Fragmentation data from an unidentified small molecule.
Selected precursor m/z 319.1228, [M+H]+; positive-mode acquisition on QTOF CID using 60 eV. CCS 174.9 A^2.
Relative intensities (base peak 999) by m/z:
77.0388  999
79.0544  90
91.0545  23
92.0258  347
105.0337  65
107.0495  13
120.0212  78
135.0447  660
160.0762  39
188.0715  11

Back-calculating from [M+H]+, 319.1228 - 1.0073 yields a neutral mass of 318.1155 Da.
formula_candidates=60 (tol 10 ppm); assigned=C15H18N4O2S; error=+1.5 ppm; rdbe=9
Working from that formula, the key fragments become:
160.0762 C10H10NO+, loss of C5H9N3OS
135.0447 C8H7O2+, loss of C7H12N4S; methylenedioxybenzyl or methoxybenzoyl
105.0337 C7H5O+, loss of C8H14N4OS; benzoyl
79.0544 C6H7+, loss of C9H12N4O2S
77.0388 C6H5+, loss of C9H14N4O2S; phenyl
The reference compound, COc1ccccc1C(=O)N1CCN(c2nc(C)ns2)CC1, has the formula C15H18N4O2S.
